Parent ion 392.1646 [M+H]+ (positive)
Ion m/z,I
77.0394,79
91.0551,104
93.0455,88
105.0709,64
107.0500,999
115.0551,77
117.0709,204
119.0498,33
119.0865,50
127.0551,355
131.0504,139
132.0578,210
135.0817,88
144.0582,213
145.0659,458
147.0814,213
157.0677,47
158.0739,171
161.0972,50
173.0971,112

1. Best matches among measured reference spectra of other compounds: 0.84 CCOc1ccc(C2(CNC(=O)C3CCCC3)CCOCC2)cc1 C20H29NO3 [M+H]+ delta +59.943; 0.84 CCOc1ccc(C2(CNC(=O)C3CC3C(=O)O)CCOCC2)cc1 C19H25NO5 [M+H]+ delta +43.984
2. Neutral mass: 391.1566
3. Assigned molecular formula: C19H25N3O4S
4. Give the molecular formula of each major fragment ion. 147.0814 C10H11O+, 145.0659 C10H9O+, 144.0582 C5H10N3S+, 127.0551 C10H7+, 107.0500 C7H7O+
5. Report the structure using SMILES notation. c1(OCC)ccc(C2(CNc3ncccc3S(N)(=O)=O)CCOCC2)cc1
6. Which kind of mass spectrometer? Bruker timsTOF Pro 2
7. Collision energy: 60 eV
8. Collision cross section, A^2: 190.6
